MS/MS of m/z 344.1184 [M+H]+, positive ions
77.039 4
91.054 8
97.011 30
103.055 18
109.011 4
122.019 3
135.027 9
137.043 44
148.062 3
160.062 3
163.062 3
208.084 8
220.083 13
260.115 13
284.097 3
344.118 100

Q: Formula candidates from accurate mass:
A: C16H17N5O2S (+2.4 ppm), C13H16ClF2N7 (-3.7 ppm), C12H20ClF6NO (-7.7 ppm), C13H27ClNO3PS (-7.7 ppm); 72 CHNOPSFCl formulas within 10 ppm
Q: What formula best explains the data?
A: C16H17N5O2S
Q: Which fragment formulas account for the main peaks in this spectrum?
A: 260.115 C12H14N5O2+; 220.083 C9H10N5O2+; 137.043 C8H9S+; 135.027 C8H7S+; 97.011 C5H5S+
Q: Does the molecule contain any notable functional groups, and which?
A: ester, methoxy, pyrrolidine, thiophene, pyrazole, pyrimidine
Q: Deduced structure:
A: COC(=O)Cn1ncc2c(N3CCCC3c3ccsc3)ncnc21
Q: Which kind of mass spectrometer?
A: Bruker timsTOF Pro 2
Q: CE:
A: 20/40/60 eV combined
Q: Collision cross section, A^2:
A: 178.8
